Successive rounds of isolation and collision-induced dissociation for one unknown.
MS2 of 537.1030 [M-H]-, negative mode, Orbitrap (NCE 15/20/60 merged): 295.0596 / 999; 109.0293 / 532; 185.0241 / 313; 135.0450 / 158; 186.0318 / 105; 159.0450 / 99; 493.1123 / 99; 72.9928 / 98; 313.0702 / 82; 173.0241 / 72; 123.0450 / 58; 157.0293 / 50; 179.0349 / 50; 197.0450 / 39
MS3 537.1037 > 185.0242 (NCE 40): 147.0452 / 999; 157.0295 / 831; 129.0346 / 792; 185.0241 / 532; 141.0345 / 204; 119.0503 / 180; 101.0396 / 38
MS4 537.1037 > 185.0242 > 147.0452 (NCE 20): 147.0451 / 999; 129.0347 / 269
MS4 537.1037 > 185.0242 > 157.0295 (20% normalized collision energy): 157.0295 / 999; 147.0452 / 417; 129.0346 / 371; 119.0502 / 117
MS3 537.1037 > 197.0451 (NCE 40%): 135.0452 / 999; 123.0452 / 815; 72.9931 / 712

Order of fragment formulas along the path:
C27H21O12- -(C16H16O9)-> C11H5O3- -(CO)-> C10H5O2-
C27H21O12- -(C18H12O7)-> C9H9O5-
What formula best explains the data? C27H22O12. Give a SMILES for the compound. O=C(O)C=Cc1ccc(O)c2c1C(C(=O)OC(Cc1ccc(O)c(O)c1)C(=O)O)C(c1ccc(O)c(O)c1)O2.
